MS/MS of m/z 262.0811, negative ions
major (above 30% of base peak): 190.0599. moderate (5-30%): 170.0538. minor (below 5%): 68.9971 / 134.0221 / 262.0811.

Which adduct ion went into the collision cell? [M-H]-. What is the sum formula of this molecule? C10H12F3N3O2. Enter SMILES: Cc1cc(C(F)(F)F)nc(N(C)CCC(=O)O)n1. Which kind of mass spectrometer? Bruker timsTOF Pro 2. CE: 20/40/60 eV combined. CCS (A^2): 163.2.
